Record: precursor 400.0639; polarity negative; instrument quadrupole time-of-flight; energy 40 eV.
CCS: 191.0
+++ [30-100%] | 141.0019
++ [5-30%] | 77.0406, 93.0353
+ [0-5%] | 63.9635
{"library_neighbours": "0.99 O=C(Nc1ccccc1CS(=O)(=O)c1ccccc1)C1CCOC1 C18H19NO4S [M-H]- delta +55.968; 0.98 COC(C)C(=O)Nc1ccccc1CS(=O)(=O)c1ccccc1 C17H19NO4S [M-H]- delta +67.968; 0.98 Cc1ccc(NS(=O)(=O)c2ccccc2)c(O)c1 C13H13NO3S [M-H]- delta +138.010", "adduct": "[M-H]-", "candidate_formulas": "C18H15F4NO3S (+0.7 ppm), C10H18Cl2FN9OS (-1.1 ppm), C12H11F3N9O2P (-3.4 ppm), C18H15N3O6S (+7.5 ppm); 203 CHNOPSFCl formulas within 10 ppm", "formula": "C18H15F4NO3S", "fragments": "141.0019 C6H5O2S-, 63.9635 O2S-", "smiles": "O=C(NC1CC(S(=O)(=O)c2ccccc2)C1)c1ccc(F)c(C(F)(F)F)c1"}
